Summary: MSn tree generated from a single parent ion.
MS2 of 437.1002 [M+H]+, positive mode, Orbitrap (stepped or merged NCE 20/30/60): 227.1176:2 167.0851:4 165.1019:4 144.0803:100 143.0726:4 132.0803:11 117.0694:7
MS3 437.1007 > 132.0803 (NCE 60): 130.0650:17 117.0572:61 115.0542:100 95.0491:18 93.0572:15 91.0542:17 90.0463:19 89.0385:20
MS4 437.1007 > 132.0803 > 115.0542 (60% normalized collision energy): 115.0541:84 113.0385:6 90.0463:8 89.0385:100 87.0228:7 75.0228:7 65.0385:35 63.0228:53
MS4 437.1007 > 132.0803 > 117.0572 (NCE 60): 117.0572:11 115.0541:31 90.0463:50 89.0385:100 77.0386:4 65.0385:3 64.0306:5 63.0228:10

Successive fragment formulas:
C20H22FN2O4S2+ -(C11H12FNO4S2)-> C9H10N+ -(H3N)-> C9H7+
C20H22FN2O4S2+ -(C11H12FNO4S2)-> C9H10N+ -(CH3)-> C8H7N+
1. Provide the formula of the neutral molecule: C20H21FN2O4S2
2. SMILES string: O=S1(=O)CC(NCCc2c[nH]c3ccccc23)C(S(=O)(=O)c2ccc(F)cc2)C1
